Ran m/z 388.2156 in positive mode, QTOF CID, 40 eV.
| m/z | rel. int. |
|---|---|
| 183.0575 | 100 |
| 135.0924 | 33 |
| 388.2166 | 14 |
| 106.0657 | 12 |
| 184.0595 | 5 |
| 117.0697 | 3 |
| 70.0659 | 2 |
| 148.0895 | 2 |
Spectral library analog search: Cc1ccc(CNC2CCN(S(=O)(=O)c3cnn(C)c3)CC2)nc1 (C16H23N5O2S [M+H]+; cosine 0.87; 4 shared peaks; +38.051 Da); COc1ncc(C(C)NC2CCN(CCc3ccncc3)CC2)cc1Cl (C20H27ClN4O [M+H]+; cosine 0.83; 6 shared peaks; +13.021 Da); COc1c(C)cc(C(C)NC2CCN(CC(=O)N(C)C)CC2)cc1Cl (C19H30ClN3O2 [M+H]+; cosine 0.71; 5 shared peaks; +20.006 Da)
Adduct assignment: [M+H]+
Which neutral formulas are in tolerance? C22H30ClN3O (+1.5 ppm), C20H29N5OS (-2.5 ppm), C16H32ClF2N3O3 (-4.4 ppm), C13H31F2N7S2 (+8.5 ppm); 56 CHNOPSFCl formulas within 10 ppm
Formula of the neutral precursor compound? C22H30ClN3O
Assign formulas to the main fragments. 183.0575 C10H12ClO+, 135.0924 C8H11N2+, 106.0657 C7H8N+
2D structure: COc1c(C)cc(C(C)NC2CCN(CCc3ccncc3)CC2)cc1Cl
